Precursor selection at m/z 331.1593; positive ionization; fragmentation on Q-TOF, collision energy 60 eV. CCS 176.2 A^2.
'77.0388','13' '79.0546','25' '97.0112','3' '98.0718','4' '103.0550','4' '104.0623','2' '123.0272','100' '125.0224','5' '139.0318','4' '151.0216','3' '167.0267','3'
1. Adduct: [M+H]+
2. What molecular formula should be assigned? C17H22N4OS
3. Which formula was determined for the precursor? C17H23N4OS+
4. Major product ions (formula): 151.0216 C8H7OS+; 123.0272 C7H7S+; 98.0718 C4H8N3+; 97.0112 C5H5S+
5. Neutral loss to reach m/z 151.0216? C9H16N4
6. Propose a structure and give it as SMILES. C1CCC(n2nc(C)nc2C)CN1C(=O)c1sccc1C1CC1
